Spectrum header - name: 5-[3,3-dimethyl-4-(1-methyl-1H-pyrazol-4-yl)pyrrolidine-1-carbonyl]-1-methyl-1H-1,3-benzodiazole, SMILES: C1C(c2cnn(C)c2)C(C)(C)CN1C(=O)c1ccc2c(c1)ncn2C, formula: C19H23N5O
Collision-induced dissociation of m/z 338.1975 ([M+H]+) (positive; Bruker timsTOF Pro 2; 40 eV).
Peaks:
95.061 | 0.18
131.061 | 0.11
159.057 | 1.00
188.083 | 0.03
338.199 | 0.11
CCS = 194.8
